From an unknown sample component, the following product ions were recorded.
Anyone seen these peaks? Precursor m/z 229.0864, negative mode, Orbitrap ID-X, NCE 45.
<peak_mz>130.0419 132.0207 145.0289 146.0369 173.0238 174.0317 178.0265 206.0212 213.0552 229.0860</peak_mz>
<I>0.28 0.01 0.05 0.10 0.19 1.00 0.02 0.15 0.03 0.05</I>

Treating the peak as [M-H]- leaves a neutral of 229.0864 + 1.0073 = 230.0937 Da.
There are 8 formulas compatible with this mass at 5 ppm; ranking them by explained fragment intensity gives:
C14H14O3 -2.7 ppm, 90%
C6H16ClFN4O2 -3.9 ppm, 69%
C12H16F2S -1.7 ppm, 66%
C7H11FN6O2 +4.0 ppm, 24%
C8H15N4O2P +1.8 ppm, 23%
Preferred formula C14H14O3 -- -2.7 ppm, RDBE 8, strongest fragment support.
Fragment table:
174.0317 C10H6O3-, loss of C4H7
173.0238 C10H5O3-, loss of butene (C4H8)
146.0369 C9H6O2-, loss of C5H7O
145.0289 C9H5O2-, loss of C5H8O
130.0419 C9H6O-, loss of C5H7O2
Matched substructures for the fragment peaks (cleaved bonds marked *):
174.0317 *Cc1cc2ccc(=O)oc2cc1O
173.0238 *Cc1cc2ccc(=O)oc2cc1O
146.0369 *c1cc2ccc(=O)oc2cc1*
145.0289 *c1cc2ccc(=O)oc2cc1*
Confirmed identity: Demethylsuberosin, C14H14O3, CC(C)=CCc1cc2ccc(=O)oc2cc1O
Biosynthesis-based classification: Shikimates and Phenylpropanoids / Coumarins / Simple coumarins
Known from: Angelica gigas, Brosimum rubescens, among others
